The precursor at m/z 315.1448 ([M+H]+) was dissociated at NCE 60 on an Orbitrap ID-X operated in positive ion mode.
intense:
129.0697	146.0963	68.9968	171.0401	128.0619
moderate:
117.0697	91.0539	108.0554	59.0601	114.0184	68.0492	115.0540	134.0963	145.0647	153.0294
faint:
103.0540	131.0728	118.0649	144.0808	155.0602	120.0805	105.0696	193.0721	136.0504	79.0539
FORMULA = C16H18N4O3
FRAGMENTS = 146.0963 C10H12N+; 129.0697 C10H9+; 128.0619 C10H8+; 117.0697 C9H9+; 115.0540 C9H7+; 91.0539 C7H7+; 68.0492 C4H6N+; 59.0601 C2H7N2+
GROUPS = amide; primary amine; benzene ring; pyrrolidine; pyrimidine
SMILES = Cn1c(=O)[nH]cc(C(=O)N2CC(N)C(c3ccccc3)C2)c1=O
NAME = 5-[(3S,4R)-3-amino-4-phenylpyrrolidine-1-carbonyl]-3-methyl-1,2,3,4-tetrahydropyrimidine-2,4-dione
